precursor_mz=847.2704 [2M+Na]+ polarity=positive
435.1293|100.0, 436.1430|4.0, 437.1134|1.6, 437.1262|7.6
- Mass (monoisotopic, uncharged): 412.1392
- What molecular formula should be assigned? C21H24N4OS2
- State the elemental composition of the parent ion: C42H48N8NaO2S4+
- Which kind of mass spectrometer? Bruker timsTOF Pro 2
- Collision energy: 20/40/60 eV combined
- CCS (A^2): 268.4
